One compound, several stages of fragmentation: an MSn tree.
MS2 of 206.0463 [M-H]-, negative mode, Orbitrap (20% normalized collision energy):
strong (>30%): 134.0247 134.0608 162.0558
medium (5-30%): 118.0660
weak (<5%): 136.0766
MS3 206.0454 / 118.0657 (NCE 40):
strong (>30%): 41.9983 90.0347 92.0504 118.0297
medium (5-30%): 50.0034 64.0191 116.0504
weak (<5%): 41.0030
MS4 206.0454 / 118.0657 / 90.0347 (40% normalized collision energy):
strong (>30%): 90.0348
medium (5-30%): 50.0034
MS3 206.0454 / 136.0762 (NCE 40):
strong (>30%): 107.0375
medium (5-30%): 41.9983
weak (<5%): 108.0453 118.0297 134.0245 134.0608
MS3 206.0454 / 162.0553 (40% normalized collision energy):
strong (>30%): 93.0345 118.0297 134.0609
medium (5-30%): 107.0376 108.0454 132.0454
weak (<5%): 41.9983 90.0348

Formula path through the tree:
C10H8NO4-, minus C2O4 gives C8H8N-, minus C2H4 gives C6H4N-
C10H8NO4-, minus CO2 gives C9H8NO2-
Formula	C10H9NO4
Smiles	CC(C(=O)O)n1c(=O)oc2ccccc21
